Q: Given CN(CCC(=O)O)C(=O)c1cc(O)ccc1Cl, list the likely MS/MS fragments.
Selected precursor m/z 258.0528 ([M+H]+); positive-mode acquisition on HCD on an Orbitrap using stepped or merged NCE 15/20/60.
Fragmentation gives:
[154.9893]=100.0 / [98.9993]=41.9 / [240.0422]=41.9 / [198.0316]=20.6 / [145.0049]=14.4 / [155.0010]=13.1 / [258.0528]=12.5 / [110.0360]=5.9
